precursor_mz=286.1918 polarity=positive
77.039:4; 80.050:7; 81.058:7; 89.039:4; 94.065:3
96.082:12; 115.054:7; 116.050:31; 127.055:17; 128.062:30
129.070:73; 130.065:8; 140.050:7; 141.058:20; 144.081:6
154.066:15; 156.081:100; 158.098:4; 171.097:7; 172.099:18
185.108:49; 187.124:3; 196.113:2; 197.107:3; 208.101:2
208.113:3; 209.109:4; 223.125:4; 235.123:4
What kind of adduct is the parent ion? [M+H]+
What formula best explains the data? C17H23N3O
SMILES: C1CC(O)(CN)CCN1c1cc(C)c2ccc(C)cc2n1
Instrument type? Bruker timsTOF Pro 2
CE: 60 eV
CCS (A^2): 170.7
